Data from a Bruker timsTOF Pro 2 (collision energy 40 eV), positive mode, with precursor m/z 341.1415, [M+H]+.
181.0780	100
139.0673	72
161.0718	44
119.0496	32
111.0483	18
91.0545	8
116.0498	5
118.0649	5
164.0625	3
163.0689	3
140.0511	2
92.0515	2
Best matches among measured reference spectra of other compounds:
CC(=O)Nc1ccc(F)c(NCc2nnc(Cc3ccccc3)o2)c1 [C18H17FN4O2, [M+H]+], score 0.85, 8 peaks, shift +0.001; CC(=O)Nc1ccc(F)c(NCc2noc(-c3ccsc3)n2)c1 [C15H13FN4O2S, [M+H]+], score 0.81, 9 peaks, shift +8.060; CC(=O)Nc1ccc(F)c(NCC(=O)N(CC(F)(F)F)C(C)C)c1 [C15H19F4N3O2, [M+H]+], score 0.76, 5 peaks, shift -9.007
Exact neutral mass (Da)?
340.1336
Write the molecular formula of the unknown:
C18H17FN4O2
Assign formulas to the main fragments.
181.0780 C9H10FN2O+; 139.0673 C7H8FN2+; 119.0496 C8H7O+; 111.0483 C6H6FN+; 91.0545 C7H7+
functional_groups:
amide, aniline nitrogen, benzene ring, aryl fluoride
Write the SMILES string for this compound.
c1(NCc2nnc(-c3ccccc3C)o2)cc(NC(C)=O)ccc1F
